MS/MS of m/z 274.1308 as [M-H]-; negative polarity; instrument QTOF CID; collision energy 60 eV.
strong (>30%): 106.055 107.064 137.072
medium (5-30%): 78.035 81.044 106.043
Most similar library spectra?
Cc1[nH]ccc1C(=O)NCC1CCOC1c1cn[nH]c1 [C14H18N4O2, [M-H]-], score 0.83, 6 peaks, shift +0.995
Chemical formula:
C13H17N5O2
Peak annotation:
137.072 C7H9N2O-, 106.055 C6H6N2-, 81.044 C4H5N2-, 78.035 C5H4N-
Propose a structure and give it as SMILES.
Cc1[nH]ncc1C(=O)NCC1CCOC1c1cn[nH]c1
